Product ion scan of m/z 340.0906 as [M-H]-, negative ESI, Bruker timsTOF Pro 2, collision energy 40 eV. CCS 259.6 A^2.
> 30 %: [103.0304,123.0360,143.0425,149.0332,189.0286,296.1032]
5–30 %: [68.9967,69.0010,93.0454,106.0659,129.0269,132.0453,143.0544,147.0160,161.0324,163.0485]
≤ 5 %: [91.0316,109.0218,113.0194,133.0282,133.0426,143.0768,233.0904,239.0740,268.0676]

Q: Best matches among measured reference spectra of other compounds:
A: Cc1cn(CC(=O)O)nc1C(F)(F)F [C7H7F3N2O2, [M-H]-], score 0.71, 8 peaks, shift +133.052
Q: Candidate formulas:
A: C15H14F3N3O3 (-2.5 ppm), C8H20ClF3N5O2P (-4.8 ppm), C14H9F2N9 (+8.7 ppm); 81 CHNOPSFCl formulas within 10 ppm
Q: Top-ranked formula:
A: C15H14F3N3O3
Q: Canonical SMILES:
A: Cc1cn(CC(=O)Nc2cccc(CC(=O)O)c2)nc1C(F)(F)F
